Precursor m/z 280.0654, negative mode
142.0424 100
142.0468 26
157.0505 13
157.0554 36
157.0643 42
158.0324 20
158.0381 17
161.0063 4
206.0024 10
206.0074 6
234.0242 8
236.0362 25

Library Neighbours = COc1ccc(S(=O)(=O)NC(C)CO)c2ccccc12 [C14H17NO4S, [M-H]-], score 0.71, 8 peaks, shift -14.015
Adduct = [M-H]-
Candidate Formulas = C13H15NO4S (+1.8 ppm), C16H12ClN3 (+2.5 ppm), C9H8F5N5 (+9.6 ppm); 31 CHNOPSFCl formulas within 10 ppm
Formula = C13H15NO4S
Fragments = 234.0242 C11H8NO3S-; 161.0063 C9H5OS-; 157.0643 C11H9O-; 142.0424 C10H6O-
Smiles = COc1ccc2cc(S(=O)(=O)NCCO)ccc2c1
Instrument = Bruker timsTOF Pro 2
Collision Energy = 40 eV
Ccs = 175.7
